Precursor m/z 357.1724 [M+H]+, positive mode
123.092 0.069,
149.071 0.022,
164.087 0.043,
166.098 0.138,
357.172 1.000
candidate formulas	C20H25N2O2P (-0.7 ppm), C19H21FN4O2 (+0.8 ppm), C9H19F3N10O2 (+1.9 ppm), C15H29FO6S (-5.0 ppm); 31 CHNOPSFCl formulas within 5 ppm
formula	C19H21FN4O2
smiles	c1ccc(F)c(N2CCCC(NC(=O)c3cnc4n3CCCC4)C2=O)c1
instrument	Orbitrap ID-X
collision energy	20% (normalized)
